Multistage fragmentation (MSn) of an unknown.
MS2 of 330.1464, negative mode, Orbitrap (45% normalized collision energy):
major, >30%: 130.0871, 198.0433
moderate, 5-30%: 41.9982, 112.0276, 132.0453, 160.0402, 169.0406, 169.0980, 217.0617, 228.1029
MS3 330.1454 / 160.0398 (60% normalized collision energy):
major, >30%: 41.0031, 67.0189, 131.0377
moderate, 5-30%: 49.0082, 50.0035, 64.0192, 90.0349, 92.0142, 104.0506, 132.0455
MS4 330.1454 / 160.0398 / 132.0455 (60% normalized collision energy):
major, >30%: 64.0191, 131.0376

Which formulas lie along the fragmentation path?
C17H20N3O4-, minus C8H14N2O2 gives C9H6NO2-, minus CO gives C8H6NO-
1. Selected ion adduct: [M-H]-
2. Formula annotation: C17H21N3O4
3. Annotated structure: CNC(=O)C(CC(C)C)NC(=O)c1ccc(-c2ccco2)[nH]c1=O
